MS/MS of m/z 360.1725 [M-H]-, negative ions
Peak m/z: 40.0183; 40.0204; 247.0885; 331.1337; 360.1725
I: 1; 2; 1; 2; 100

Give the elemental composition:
C19H24FN3O3
Groups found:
amide, imide, urea, benzene ring, aryl fluoride
Propose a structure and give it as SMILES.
CCC1(CC)NC(=O)N(CC(=O)NC2CCCc3ccc(F)cc32)C1=O
Instrument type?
Orbitrap ID-X
Energy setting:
NCE 20%
